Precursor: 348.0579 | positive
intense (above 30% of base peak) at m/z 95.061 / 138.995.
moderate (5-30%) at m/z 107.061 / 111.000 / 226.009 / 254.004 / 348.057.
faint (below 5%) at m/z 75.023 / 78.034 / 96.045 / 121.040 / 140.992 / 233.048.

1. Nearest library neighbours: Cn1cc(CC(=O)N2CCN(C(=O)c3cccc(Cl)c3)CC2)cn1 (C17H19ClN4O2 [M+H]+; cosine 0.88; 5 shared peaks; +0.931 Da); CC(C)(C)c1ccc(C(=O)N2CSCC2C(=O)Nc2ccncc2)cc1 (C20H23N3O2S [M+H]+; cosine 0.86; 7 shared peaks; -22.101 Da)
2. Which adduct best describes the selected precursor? [M+H]+
3. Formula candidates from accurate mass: C12H7F2N9S (-2.0 ppm), C16H14ClN3O2S (+3.2 ppm), C11H8F3N5O5 (+8.3 ppm); 110 CHNOPSFCl formulas within 10 ppm
4. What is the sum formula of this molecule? C16H14ClN3O2S
5. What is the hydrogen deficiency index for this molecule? 11
6. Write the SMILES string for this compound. O=C(Nc1ccncc1)C1CSCN1C(=O)c1ccc(Cl)cc1
7. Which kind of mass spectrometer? Bruker timsTOF Pro 2
8. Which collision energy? 20/40/60 eV combined
9. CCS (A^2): 186.6
